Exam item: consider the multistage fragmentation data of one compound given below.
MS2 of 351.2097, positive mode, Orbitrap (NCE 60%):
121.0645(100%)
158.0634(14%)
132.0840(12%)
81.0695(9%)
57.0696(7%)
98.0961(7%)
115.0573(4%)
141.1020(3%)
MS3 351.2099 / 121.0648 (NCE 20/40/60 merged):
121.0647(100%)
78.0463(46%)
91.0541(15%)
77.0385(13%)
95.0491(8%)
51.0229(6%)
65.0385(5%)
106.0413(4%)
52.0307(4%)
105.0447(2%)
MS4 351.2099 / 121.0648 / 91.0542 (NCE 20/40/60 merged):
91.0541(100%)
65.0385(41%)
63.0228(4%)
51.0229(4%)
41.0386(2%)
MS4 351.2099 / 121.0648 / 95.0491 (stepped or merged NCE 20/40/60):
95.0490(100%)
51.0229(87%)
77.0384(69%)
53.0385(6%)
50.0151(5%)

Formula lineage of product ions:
C19H31N2O2S+, minus C11H22N2OS gives C8H9O+, minus CH2O gives C7H7+
C19H31N2O2S+, minus C11H22N2OS gives C8H9O+, minus C2H2 gives C6H7O+
Q: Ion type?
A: [M+H]+
Q: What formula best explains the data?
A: C19H30N2O2S
Q: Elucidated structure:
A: COc1ccc(CNC(=O)N2CCCCC2CSC(C)(C)C)cc1
